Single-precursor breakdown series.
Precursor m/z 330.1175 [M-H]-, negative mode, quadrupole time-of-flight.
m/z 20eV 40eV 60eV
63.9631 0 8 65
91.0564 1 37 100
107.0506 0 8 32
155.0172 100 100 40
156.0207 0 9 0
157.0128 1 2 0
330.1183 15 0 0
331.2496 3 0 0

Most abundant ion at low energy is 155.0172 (C7H7O2S-); at high energy it is 91.0564 (C7H7-).
Question: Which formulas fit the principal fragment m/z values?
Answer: 155.0172 C7H7O2S-; 91.0564 C7H7-; 63.9631 O2S-
Question: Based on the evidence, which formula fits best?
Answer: C18H21NO3S
Question: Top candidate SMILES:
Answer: CCc1ccccc1NC(=O)CCS(=O)(=O)c1ccc(C)cc1
